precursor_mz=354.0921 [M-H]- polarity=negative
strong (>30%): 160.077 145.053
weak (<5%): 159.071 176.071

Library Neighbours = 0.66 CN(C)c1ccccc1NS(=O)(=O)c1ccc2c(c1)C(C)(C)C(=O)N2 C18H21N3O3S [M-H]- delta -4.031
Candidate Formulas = C18H17N3O3S (+0.9 ppm), C13H12F3N7O2 (-3.0 ppm), C15H15F2N3O5 (+3.9 ppm), C7H18Cl2F3N9 (-5.8 ppm); 93 CHNOPSFCl formulas within 10 ppm
Formula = C18H17N3O3S
Smiles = c1(NS(=O)(=O)c2ccc3c(c2)C(C)(C)C(=O)N3)cccc2cc[nH]c12
Instrument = Bruker timsTOF Pro 2
Collision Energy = 60 eV
Ccs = 181.9
